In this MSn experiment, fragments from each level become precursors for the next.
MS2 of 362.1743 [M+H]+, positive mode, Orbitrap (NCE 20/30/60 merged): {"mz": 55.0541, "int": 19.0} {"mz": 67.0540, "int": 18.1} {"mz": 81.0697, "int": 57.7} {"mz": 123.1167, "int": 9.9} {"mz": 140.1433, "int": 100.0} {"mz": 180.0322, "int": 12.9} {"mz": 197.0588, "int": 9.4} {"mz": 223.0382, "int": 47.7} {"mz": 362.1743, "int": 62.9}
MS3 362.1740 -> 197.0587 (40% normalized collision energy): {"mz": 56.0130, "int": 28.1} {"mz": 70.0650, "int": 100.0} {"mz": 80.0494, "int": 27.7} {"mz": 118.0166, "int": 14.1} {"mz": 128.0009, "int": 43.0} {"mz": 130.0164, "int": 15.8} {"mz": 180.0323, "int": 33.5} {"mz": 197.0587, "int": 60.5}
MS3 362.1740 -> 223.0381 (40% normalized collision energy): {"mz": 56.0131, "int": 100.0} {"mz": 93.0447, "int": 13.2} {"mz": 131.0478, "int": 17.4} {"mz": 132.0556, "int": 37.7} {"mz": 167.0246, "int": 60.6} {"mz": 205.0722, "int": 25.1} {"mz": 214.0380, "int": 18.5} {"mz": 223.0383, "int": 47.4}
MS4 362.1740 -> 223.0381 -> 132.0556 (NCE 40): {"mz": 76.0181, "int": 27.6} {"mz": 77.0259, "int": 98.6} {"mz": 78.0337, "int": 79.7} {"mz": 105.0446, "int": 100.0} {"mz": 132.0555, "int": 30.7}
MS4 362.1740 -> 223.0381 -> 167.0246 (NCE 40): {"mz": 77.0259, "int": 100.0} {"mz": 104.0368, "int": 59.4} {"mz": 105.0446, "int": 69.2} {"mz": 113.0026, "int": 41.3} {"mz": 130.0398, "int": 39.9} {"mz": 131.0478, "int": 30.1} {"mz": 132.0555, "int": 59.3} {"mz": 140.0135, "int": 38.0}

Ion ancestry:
C18H25ClN5O+ -(C10H15NO)-> C8H10ClN4+
C18H25ClN5O+ -(C9H17N)-> C9H8ClN4O+ -(C2H2ClNO)-> C7H6N3+
C18H25ClN5O+ -(C9H17N)-> C9H8ClN4O+ -(C2H2NO)-> C7H6ClN3+
formula	C18H24ClN5O
smiles	C1(C2CCCCC2)CN(C(=O)NCCc2cnc3c(Cl)cnn3c2)C1
